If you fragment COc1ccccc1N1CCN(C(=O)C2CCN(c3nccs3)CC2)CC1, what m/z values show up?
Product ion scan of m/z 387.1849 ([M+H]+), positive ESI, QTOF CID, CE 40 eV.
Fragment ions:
**Tall (> 30 %)** 195.059 [C9H11N2OS+]
**Medium (5–30 %)** 94.066 [C6H8N+], 102.002, 167.064 [C8H11N2S+], 177.049 [C9H9N2S+], 193.134 [C11H17N2O+], 197.057
**Short (≤ 5 %)** 113.018 [C4H5N2S+], 139.033 [C6H7N2S+]
